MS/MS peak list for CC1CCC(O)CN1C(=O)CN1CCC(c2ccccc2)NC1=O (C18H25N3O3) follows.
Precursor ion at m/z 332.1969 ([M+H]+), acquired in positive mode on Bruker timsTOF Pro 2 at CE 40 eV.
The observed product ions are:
strong (>30%): 85.040 91.055 119.086 146.097 189.103
medium (5-30%): 217.098
weak (<5%): 98.096 116.108 117.070
CCS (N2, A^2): 181.5
